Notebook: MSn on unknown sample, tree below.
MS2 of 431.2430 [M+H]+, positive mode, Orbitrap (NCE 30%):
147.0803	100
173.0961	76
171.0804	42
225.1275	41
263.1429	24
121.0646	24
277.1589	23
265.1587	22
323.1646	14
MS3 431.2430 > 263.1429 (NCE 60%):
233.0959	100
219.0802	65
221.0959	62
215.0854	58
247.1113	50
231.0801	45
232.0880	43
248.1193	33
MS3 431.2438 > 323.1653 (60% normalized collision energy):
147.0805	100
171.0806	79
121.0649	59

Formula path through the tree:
C25H35O6+ -(C6H16O5)-> C19H19O+
C25H35O6+ -(C4H12O3)-> C21H23O3+
Question: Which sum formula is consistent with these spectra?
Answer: C25H34O6
Question: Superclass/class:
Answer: Hydroxysteroids
Question: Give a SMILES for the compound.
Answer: CCCC1OC2CC3C4CCC5=CC(=O)C=CC5(C)C4C(O)CC3(C)C2(C(=O)CO)O1
Question: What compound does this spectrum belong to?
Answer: budesonide
